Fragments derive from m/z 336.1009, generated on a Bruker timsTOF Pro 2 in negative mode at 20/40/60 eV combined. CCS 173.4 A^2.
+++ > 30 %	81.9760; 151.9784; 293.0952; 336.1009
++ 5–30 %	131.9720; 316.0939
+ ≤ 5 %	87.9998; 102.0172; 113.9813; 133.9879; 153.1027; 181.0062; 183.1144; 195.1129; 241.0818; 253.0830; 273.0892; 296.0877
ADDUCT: [M-H]-
CANDIDATE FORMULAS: C13H18F3N3O2S (+2.9 ppm), C15H19N3O4S (-4.3 ppm), C10H19N5O6S (+7.6 ppm), C12H17F6NO3 (-9.2 ppm); 70 CHNOPSFCl formulas within 10 ppm
FORMULA: C13H18F3N3O2S
NEUTRAL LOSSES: CHNO (isocyanic acid) to 293.0952
RDBE: 5
SMILES: CC1(C)CC(NC(=O)NCc2nc(C(F)(F)F)cs2)CCO1
NAME: 1-(2,2-dimethyloxan-4-yl)-3-{[4-(trifluoromethyl)-1,3-thiazol-2-yl]methyl}urea
